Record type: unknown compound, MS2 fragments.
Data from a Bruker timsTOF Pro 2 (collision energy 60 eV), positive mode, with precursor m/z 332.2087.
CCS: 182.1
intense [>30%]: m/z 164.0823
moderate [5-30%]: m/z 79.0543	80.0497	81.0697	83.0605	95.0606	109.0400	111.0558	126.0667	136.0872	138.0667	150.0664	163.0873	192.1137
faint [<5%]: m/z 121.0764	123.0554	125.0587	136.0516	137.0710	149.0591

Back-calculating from [M+H]+, 332.2087 - 1.0073 yields a neutral mass of 331.2014 Da.
Mass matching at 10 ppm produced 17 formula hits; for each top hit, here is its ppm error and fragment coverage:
C17H25N5O2 +1.8 ppm, 100%
C12H26ClN9 +4.4 ppm, 92%
C15H24F3N5 +9.2 ppm, 93%
C17H25N5O2 explains m/z 136.0516 as C6H6N3O+, a fragment for which C15H24F3N5 has no subformula.
C17H25N5O2 accounts for the largest share of fragment intensity and is selected (+1.8 ppm, RDBE 8).
Proposed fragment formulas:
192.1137 C10H14N3O+, loss of C7H12N2O
164.0823 C8H10N3O+, loss of C9H16N2O
150.0664 C7H8N3O+, loss of C10H18N2O
138.0667 C6H8N3O+, loss of C11H18N2O
111.0558 C5H7N2O+, loss of C12H19N3O
81.0697 C6H9+, loss of C11H17N5O2
80.0497 C5H6N+, loss of C12H20N4O2
It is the C17H25N5O2 compound drawn as Cn1ccnc(N2CCCC(NC(=O)NC3C=CCCC3)C2)c1=O.
